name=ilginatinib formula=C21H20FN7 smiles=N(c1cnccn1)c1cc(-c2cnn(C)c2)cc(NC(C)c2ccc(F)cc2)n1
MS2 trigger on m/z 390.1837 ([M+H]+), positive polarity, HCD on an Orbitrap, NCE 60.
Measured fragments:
123.0602 100
103.0540 67
173.0822 14
251.1043 12
268.1310 12
96.0553 4
200.0932 4
224.0932 3
97.0393 3
95.0489 3
146.0709 3
77.0383 2
119.0602 2
69.0445 2
